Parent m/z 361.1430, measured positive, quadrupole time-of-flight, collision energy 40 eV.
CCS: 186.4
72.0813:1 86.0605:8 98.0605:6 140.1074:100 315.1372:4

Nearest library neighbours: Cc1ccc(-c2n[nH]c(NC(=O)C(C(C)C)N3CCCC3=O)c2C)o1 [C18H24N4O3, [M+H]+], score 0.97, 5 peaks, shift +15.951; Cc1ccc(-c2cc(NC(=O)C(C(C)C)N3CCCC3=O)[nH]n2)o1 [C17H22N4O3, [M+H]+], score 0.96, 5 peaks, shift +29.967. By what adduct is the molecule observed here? [M+H]+. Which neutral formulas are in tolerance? C18H21ClN4O2 (+1.2 ppm), C16H20N6O2S (-3.1 ppm), C14H14F2N10 (-3.8 ppm), C13H18F6N4O (-7.7 ppm), C11H20N8O4S (+8.1 ppm); 92 CHNOPSFCl formulas within 10 ppm. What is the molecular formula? C18H21ClN4O2. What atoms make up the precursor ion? C18H22ClN4O2+. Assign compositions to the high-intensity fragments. 140.1074 C8H14NO+, 98.0605 C5H8NO+, 86.0605 C4H8NO+. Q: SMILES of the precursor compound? CC(C)C(C(=O)Nc1ccn(-c2ccccc2Cl)n1)N1CCCC1=O. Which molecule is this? N-[1-(2-chlorophenyl)-1H-pyrazol-3-yl]-3-methyl-2-(2-oxopyrrolidin-1-yl)butanamide.
